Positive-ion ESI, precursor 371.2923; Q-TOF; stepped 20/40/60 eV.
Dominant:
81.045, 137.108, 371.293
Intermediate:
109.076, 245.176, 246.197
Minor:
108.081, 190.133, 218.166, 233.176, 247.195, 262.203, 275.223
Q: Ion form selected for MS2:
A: [M+H]+
Q: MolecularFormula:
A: C21H34N6
Q: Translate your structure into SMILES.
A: CCn1ccnc1CN(Cc1cnn(CC(C)C)c1)C1CC12CCNCC2
